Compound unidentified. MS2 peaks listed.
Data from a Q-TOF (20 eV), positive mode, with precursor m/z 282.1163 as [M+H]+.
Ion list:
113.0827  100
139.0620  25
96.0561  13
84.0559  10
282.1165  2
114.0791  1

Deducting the [M+H]+ adduct from the precursor gives 282.1163 - 1.0073 = 281.1090 Da.
Formula: C12H13F2N5O, +0.7 ppm, RDBE 8 (one of 19 candidates at 10 ppm).
Annotated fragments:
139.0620 C5H7N4O+, loss of C7H7F2N
113.0827 C4H9N4+, loss of C8H5F2NO
96.0561 C4H6N3+, loss of C8H8F2N2O
84.0559 C3H6N3+, loss of C9H8F2N2O
Portions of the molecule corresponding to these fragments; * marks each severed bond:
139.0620 *C(=O)NCc1ncnn1C
113.0827 *NCc1ncnn1C
96.0561 *Cc1ncnn1C
84.0559 *c1ncnn1C
Answer: 1-[(3,5-difluorophenyl)methyl]-3-[(1-methyl-1H-1,2,4-triazol-5-yl)methyl]urea; C12H13F2N5O; Cn1ncnc1CNC(=O)NCc1cc(F)cc(F)c1
